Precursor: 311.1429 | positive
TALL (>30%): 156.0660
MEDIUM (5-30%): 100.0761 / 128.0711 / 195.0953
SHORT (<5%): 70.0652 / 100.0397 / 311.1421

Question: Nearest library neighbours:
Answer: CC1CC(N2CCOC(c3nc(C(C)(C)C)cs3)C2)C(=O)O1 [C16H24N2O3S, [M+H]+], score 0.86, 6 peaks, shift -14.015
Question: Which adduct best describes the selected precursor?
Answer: [M+H]+
Question: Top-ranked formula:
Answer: C15H22N2O3S
Question: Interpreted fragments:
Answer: 195.0953 C10H15N2S+, 156.0660 C7H10NO3+, 128.0711 C6H10NO2+, 100.0761 C5H10NO+, 100.0397 C4H6NO2+
Question: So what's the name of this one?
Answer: 3-[2-(4-tert-butyl-1,3-thiazol-2-yl)morpholin-4-yl]oxolan-2-one
Question: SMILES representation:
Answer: c1(C(C)(C)C)csc(C2CN(C3CCOC3=O)CCO2)n1
Question: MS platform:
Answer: Bruker timsTOF Pro 2
Question: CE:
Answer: 40 eV
Question: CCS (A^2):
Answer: 165.4
